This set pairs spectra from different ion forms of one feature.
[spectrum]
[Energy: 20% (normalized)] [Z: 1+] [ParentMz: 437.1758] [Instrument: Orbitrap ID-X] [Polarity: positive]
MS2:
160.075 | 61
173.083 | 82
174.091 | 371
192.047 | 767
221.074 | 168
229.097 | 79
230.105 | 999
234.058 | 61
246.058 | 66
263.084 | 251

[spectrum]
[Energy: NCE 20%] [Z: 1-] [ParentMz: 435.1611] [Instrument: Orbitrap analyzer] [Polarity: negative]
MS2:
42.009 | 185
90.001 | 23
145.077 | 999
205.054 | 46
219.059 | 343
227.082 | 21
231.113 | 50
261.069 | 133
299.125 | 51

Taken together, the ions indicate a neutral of 436.1685 from 437.1758 as [M+H]+, 436.1684 from 435.1611 as [M-H]-.
formula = C22H24N6O2S
fragments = from the [M-H]- precursor, 261.069 C13H13N2O2S-, 231.113 C13H15N2O2-, 219.059 C11H11N2OS-, 205.054 C9H9N4S-, 145.077 C9H9N2-
class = Tetrazoles
smiles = CCc1ccccc1-n1nnnc1SCC(=O)NCCc1c[nH]c2cc(OC)ccc12
name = 2-[1-(2-ethylphenyl)tetrazol-5-yl]sulfanyl-N-[2-(6-methoxy-1H-indol-3-yl)ethyl]acetamide
